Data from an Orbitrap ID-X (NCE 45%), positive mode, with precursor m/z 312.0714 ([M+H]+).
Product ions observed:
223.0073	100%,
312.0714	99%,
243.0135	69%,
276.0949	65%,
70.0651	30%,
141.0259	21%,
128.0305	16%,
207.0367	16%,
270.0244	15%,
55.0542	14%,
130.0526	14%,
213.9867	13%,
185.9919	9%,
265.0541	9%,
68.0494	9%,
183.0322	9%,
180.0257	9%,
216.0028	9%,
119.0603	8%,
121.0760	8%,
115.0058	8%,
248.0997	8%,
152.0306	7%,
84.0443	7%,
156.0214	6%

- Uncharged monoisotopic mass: 311.0637
- Parent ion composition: C14H13ClF2N3O+
- Product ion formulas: 276.0949 C14H12F2N3O+, 243.0135 C10H6ClF2N2O+, 223.0073 C10H5ClFN2O+, 207.0367 C10H5F2N2O+, 70.0651 C4H8N+
- Can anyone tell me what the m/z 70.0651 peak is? C4H8N+
- Annotated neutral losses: ClH (hydrogen chloride) to 276.0949
- Characteristic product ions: 70.0651 = pyrrolinium (proline/pyrrolidine immonium)
- So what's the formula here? C14H12ClF2N3O
- Hydrogen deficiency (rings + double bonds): 9
- Contained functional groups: benzene ring; pyrrolidine; aryl fluoride; aryl chloride
- Structure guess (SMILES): O=c1c(Cl)c(N2CCCC2)cnn1-c1ccc(F)cc1F
